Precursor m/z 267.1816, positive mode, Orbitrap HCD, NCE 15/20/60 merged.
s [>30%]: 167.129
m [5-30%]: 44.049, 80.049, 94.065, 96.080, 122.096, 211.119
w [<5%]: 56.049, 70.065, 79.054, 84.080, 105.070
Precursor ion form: [M+H]+. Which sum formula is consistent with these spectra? C13H22N4O2. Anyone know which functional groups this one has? carbamate. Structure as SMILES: CC(C)(C)OC(=O)N1CCCCC(c2cn[nH]n2)C1.
